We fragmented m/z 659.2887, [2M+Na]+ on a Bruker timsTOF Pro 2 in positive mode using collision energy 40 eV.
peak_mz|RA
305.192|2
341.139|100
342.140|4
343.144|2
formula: C16H19FN4O2
